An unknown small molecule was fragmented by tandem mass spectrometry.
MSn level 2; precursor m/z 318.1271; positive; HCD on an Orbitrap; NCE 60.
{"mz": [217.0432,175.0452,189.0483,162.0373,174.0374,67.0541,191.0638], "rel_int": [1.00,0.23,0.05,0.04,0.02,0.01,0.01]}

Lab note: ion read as [M+H]+, so M = 318.1271 - 1.0073 = 317.1198 Da.
Accurate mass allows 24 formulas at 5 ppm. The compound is C16H19N3O2S (+0.1 ppm, 9 rings plus double bonds).
Subformula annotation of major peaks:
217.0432 C11H9N2OS+, loss of C5H11NO
189.0483 C10H9N2S+, loss of C6H11NO2
175.0452 C10H9NS+, loss of C6H11N2O2
162.0373 C9H8NS+, loss of C7H12N2O2
Structural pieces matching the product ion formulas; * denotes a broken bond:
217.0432 *C(=O)NCc1ccnc(-c2cccs2)c1
189.0483 *NCc1ccnc(-c2cccs2)c1
175.0452 *Cc1ccnc(-c2cccs2)c1
162.0373 *c1ccnc(-c2cccs2)c1
Pretty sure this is O=C(NCc1ccnc(-c2cccs2)c1)NC1CCOCC1 - formula checks out as C16H19N3O2S.
